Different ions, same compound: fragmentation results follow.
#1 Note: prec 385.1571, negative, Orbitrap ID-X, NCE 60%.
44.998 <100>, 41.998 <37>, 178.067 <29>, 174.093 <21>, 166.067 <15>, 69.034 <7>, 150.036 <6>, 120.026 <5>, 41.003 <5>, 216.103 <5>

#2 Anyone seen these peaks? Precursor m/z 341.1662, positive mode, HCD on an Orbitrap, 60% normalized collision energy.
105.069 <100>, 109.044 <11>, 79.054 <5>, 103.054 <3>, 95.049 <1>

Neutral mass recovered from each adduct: 340.1589 from 385.1571 as [M+HCOO]-, 340.1589 from 341.1662 as [M+H]+.
Formula	C20H21FN2O2
Fragments	from the [M+HCOO]- precursor, 178.067 C10H9FNO-; 174.093 C11H12NO-; 166.067 C9H9FNO-; 69.034 C4H5O-; 41.998 CNO-
Smiles	Cc1ccc(CN2CC(C(=O)CNc3ccc(F)cc3)CC2=O)cc1
